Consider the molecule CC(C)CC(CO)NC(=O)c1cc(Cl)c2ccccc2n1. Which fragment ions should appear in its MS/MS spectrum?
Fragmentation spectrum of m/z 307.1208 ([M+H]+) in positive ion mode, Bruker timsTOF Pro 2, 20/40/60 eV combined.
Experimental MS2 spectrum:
83.086[18](C6H11+) 100.112[23](C6H14N+) 126.034[13](C9H4N+) 127.042[15](C9H5N+) 154.042[5] 162.011[100](C9H5ClN+) 189.022[18](C10H6ClN2+) 190.006[7](C10H5ClNO+) 207.032[7](C10H8ClN2O+) 208.016[13] 289.111[27](C16H18ClN2O+) 307.121[12](C16H20ClN2O2+)
Ion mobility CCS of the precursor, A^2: 175.7
